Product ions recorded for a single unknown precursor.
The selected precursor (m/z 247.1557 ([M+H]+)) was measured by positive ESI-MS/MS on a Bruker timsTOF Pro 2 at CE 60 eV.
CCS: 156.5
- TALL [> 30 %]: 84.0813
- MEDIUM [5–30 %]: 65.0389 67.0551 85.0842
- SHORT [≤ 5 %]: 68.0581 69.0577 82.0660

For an [M+H]+ ion, the uncharged species has mass 247.1557 - 1.0073 = 246.1484 Da.
Within 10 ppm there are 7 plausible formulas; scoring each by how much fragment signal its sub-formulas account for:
C13H18N4O +1.5 ppm, 94%
C10H19FN4O2 -3.2 ppm, 94%
C11H23N2O2P -5.2 ppm, 94%
Tie-break: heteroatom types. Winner C13H18N4O (+1.5 ppm, RDBE 7); runner-up C10H19FN4O2 needs more element kinds.
Subformula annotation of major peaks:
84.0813 C5H10N+, loss of C8H9N3O; tetrahydropyridinium (piperidine type)
67.0551 C5H7+, loss of C8H12N4O
65.0389 C5H5+, loss of C8H14N4O
Substructures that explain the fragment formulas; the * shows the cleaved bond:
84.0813 *C1CCCN(*)C1
67.0551 *C1CC=CC1
65.0389 *C1CC=CC1
Identified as 1-(cyclopent-3-ene-1-carbonyl)-3-(1H-1,2,4-triazol-1-yl)piperidine (C13H18N4O); SMILES: O=C(C1CC=CC1)N1CCCC(n2cncn2)C1
